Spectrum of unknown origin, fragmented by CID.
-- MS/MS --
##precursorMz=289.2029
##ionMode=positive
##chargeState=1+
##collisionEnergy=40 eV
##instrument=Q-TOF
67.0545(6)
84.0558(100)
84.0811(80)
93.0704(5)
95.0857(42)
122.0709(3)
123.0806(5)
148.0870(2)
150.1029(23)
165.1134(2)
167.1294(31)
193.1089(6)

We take [M+H-H2O]+, so the intact neutral weighs 289.2029 + 17.0033 = 306.2062 Da.
Candidates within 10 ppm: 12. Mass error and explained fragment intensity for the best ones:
C16H26N4O2 +2.0 ppm, 100%
C14H31N2O3P -3.4 ppm, 100%
C15H31ClN2O2 -4.0 ppm, 95%
C9H23FN10O +7.0 ppm, 99%
Coverage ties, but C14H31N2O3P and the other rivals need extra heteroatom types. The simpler C16H26N4O2 is right (+2.0 ppm; RDBE 6).
Interpreting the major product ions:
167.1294 C8H15N4+, loss of C8H10O
150.1029 C8H12N3+, loss of C8H13NO
95.0857 C7H11+, loss of C9H14N4O
84.0811 C5H10N+, loss of C11H15N3O; tetrahydropyridinium (piperidine type)
84.0558 C3H6N3+, loss of C13H19NO
Possible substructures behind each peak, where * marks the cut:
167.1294 *N1CCCCC1c1n[nH]c(C)n1
150.1029 *CCCCC(*)c1n[nH]c(C)n1
95.0857 *CC1(*)CCCCC1
84.0811 *C1CCCCN1*
Candidate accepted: Cc1nc(C2CCCCN2C(=O)CC2(O)CCCCC2)n[nH]1, C16H26N4O2.
